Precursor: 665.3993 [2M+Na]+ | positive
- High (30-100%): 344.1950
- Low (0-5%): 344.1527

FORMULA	C17H27N3O3
INSTRUMENT	Bruker timsTOF Pro 2
COLLISION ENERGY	40 eV
CCS	252.6
